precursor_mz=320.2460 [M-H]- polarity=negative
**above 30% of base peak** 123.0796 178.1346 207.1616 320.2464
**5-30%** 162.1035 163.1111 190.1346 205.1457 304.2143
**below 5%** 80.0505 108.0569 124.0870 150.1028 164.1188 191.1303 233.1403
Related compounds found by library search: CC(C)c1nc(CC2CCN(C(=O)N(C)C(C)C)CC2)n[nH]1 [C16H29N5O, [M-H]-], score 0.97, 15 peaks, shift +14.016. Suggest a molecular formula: C17H31N5O. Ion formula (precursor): C17H30N5O-. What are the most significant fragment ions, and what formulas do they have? 304.2143 C16H26N5O-; 207.1616 C11H19N4-; 205.1457 C11H17N4-; 190.1346 C11H16N3-; 178.1346 C10H16N3-; 162.1035 C9H12N3-; 124.0870 C6H10N3-. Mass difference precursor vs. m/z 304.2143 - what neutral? CH4. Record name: N-ethyl-N-(propan-2-yl)-4-{[5-(propan-2-yl)-1H-1,2,4-triazol-3-yl]methyl}piperidine-1-carboxamide. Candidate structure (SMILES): CCN(C(=O)N1CCC(Cc2n[nH]c(C(C)C)n2)CC1)C(C)C. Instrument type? Bruker timsTOF Pro 2. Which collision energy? 40 eV. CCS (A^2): 189.1.
